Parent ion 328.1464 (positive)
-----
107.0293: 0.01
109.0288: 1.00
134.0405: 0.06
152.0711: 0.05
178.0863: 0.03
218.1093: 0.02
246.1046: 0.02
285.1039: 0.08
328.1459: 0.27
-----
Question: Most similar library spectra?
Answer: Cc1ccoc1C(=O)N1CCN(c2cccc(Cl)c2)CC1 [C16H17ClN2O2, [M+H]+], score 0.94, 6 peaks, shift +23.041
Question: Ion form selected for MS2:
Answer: [M+H]+
Question: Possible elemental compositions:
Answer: C10H20ClF2N7O (+1.6 ppm), C18H18FN3O2 (+2.5 ppm), C13H19ClFN7 (+5.1 ppm); 44 CHNOPSFCl formulas within 10 ppm
Question: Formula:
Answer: C18H18FN3O2
Question: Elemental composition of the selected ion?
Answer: C18H19FN3O2+
Question: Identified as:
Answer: 4-fluoro-3-{[4-(5-methylfuran-2-carbonyl)piperazin-1-yl]methyl}benzonitrile
Question: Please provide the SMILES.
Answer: c1cc(C(=O)N2CCN(Cc3cc(C#N)ccc3F)CC2)oc1C
Question: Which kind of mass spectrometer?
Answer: Bruker timsTOF Pro 2
Question: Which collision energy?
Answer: 20/40/60 eV combined
Question: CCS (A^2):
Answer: 184.6
